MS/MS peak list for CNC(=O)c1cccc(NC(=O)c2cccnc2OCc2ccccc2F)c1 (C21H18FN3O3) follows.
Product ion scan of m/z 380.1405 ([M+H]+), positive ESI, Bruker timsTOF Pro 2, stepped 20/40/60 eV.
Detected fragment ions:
strong (>30%): 109.0454 122.0243 259.1250 349.0995
medium (5-30%): 94.0294 163.0872 230.0622 241.0621 241.1143 362.1312 380.1424
CCS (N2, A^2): 194.2
